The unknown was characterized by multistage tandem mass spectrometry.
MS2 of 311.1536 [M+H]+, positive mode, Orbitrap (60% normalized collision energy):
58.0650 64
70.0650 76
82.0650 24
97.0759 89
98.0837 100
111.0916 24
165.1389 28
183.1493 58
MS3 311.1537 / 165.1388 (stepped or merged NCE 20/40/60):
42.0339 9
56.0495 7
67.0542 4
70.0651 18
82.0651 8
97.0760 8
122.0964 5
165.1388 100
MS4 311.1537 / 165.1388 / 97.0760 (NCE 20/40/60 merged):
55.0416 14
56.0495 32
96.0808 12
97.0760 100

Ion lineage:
C14H23N4O2S+, minus C4H6N2O2S gives C10H17N2+, minus C5H8 gives C5H9N2+
1. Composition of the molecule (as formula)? C14H22N4O2S
2. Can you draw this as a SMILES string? n1ccsc1NC(=O)CN1CCN(CC(O)C2CC2)CC1
